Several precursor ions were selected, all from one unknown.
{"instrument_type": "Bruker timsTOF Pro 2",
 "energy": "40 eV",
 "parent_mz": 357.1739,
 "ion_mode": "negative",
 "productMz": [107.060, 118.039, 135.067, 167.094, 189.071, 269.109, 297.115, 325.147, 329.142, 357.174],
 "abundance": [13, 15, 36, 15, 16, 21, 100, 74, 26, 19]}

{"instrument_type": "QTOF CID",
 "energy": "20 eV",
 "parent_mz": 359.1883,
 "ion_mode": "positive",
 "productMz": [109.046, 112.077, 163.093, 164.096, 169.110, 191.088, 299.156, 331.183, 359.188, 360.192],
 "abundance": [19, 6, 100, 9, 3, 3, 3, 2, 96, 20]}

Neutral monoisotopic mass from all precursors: 358.1812 from 357.1739 as [M-H]-, 358.1810 from 359.1883 as [M+H]+.
{"formula": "C19H23FN4O2", "fragments": "from the [M-H]- precursor, 329.142 C17H18FN4O2-, 325.147 C18H18FN4O-, 297.115 C16H14FN4O-, 167.094 C7H11N4O-, 135.067 C6H7N4-", "smiles": "COC1CN(C(=O)C2(Cc3cccc(F)c3)CCC2)CC1c1c[nH]nn1"}
